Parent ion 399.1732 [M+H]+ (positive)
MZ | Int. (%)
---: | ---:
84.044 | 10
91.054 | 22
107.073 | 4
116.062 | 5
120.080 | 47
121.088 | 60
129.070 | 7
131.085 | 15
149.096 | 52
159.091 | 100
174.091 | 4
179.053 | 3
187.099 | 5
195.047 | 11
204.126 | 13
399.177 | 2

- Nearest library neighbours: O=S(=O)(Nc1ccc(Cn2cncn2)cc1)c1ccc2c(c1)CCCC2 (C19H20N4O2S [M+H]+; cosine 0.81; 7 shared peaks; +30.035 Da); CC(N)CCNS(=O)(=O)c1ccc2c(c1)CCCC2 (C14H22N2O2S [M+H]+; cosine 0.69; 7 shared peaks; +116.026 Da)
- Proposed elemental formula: C22H26N2O3S
- Fragment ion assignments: 159.091 C10H11N2+; 131.085 C10H11+; 121.088 C8H11N+; 120.080 C8H10N+; 91.054 C7H7+
- For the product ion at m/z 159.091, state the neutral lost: C12H16O3S
- Any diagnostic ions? 91.054 = benzyl/tropylium
- Structure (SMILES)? Cc1ccc(N2CC(CNS(=O)(=O)c3ccc4c(c3)CCCC4)CC2=O)cc1
- Instrument: Orbitrap ID-X
- Collision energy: NCE 45
